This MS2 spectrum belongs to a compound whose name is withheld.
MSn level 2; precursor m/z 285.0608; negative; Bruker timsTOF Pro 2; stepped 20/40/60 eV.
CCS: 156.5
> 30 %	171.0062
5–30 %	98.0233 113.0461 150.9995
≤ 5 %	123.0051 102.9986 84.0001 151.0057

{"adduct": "[M-H]-", "formula": "C11H9F3N4O2", "smiles": "COc1nc(NC(=O)Cc2cc(F)c(F)cc2F)n[nH]1", "name": "N-(5-methoxy-1H-1,2,4-triazol-3-yl)-2-(2,4,5-trifluorophenyl)acetamide"}
